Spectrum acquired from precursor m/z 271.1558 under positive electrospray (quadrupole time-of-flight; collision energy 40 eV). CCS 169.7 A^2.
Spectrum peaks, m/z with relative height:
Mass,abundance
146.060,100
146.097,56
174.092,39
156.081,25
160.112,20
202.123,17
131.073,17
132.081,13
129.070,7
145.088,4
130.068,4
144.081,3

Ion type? [M+H]+
Formula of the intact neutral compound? C15H18N4O
Top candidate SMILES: Cc1ccc2c(c1)CCCN2C(=O)CCn1cncn1
